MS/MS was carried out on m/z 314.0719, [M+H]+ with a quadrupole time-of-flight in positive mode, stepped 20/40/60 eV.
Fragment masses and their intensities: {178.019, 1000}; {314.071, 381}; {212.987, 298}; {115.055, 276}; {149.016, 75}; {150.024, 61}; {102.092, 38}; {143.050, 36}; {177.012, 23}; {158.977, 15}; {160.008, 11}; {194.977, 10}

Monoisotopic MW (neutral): 313.0636. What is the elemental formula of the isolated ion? C15H18Cl2NO2+. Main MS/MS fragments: 212.987 C10H7Cl2O+, 150.024 C9H7Cl+, 149.016 C9H6Cl+, 143.050 C10H7O+, 115.055 C9H7+, 102.092 C5H12NO+. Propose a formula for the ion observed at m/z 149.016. C9H6Cl+. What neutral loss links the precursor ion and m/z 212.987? C5H11NO. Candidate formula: C15H17Cl2NO2. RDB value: 7. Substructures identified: amide, benzene ring, aryl chloride. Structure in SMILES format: C1(CNC(=O)C2CC2c2cccc(Cl)c2Cl)CCOC1. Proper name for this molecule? 2-(2,3-dichlorophenyl)-N-[(oxolan-3-yl)methyl]cyclopropane-1-carboxamide.
